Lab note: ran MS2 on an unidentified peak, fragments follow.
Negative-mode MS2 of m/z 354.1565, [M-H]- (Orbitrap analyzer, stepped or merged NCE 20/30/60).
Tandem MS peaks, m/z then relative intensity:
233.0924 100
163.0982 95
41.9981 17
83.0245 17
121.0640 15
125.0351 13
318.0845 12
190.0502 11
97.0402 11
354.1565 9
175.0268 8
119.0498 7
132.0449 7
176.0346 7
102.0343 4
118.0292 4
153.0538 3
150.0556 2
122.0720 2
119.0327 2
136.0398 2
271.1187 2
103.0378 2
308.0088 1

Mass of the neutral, [M-H]- basis: 354.1565 + 1.0073 = 355.1638 Da
With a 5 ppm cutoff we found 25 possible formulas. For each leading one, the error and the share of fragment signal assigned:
C13H22ClN9O +0.5 ppm, 95%
C12H22N9O2P +1.0 ppm, 88%
C16H23F2N5S -1.3 ppm, 71%
C18H21N5O3 -1.9 ppm, 96%
C13H24F3N5OS -4.5 ppm, 86%
Result: C18H21N5O3 explains the most MS/MS signal at -1.9 ppm, RDBE 11.
The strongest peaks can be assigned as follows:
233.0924 C12H13N2O3-, loss of C6H7N3
163.0982 C8H11N4-, loss of C10H9NO3
121.0640 C6H7N3-, loss of C12H13N2O3
83.0245 C3H3N2O-, loss of C15H17N3O2
41.9981 CNO-, loss of C17H20N4O2; cyanate
Substructure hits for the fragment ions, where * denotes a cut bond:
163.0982 *N1CCn2c(nnc2C2CC2)C1
So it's COc1ccccc1C(=O)NCC(=O)N1CCn2c(nnc2C2CC2)C1, which fits C18H21N5O3.
